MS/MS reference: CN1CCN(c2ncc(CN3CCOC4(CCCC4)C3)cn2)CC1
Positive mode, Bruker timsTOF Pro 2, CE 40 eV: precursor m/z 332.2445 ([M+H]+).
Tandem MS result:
strong (>30%): 136.088 [C7H10N3+] 193.145 [C10H17N4+]
medium (5-30%): 84.081 [C5H10N+] 191.130 [C10H15N4+] 150.103 [C8H12N3+] 162.104 [C9H12N3+]
weak (<5%): 85.078 [C4H9N2+] 122.071 [C6H8N3+]
CCS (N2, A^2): 194.5
